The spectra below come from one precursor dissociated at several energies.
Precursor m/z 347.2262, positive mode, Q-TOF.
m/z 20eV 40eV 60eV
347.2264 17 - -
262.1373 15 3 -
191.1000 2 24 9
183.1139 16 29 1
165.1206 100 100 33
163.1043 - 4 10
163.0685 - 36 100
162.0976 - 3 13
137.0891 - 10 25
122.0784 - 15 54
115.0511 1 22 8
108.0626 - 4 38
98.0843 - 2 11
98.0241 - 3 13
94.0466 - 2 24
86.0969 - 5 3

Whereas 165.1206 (C7H15F2N2+) is the most intense fragment under gentle conditions, 163.0685 (C6H9F2N2O+) prevails under harsh ones.
{"adduct": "[M+H]+", "fragments": "262.1373 C11H18F2N3O2+; 191.1000 C8H13F2N2O+; 183.1139 C9H15N2O2+; 165.1206 C7H15F2N2+; 163.0685 C6H9F2N2O+; 162.0976 C7H12F2N2+; 137.0891 C5H11F2N2+; 122.0784 C5H10F2N+", "formula": "C16H28F2N4O2", "smiles": "FC(F)CN1CCCN(C(=O)NCCC(=O)NC2CCCC2)CC1"}
